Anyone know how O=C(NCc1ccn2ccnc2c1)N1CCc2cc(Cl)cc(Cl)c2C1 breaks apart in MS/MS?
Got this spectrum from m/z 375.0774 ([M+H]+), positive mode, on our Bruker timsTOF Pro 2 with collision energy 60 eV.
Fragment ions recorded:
strong (>30%): 132.069 [C8H8N2+] 174.067
medium (5-30%): 131.062
weak (<5%): 118.053 [C7H6N2+] 146.072
Ion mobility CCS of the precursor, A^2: 178.3
